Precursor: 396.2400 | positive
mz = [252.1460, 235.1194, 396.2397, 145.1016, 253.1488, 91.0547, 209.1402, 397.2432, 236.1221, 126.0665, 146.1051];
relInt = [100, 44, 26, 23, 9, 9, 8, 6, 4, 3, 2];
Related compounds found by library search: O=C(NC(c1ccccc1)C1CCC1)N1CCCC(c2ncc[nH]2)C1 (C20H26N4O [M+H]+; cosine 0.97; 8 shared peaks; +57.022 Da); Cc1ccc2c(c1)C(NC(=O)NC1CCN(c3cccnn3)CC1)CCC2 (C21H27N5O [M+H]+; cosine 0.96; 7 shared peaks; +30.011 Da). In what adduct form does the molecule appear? [M+H]+. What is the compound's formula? C22H29N5O2. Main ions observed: 252.1460 C11H18N5O2+, 235.1194 C11H15N4O2+, 145.1016 C11H13+. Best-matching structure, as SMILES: COc1ccnc(NC2CCN(C(=O)NC(c3ccccc3)C3CCC3)CC2)n1. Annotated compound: N-[cyclobutyl(phenyl)methyl]-4-[(4-methoxypyrimidin-2-yl)amino]piperidine-1-carboxamide. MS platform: Bruker timsTOF Pro 2. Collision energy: 20 eV. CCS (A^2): 192.3.
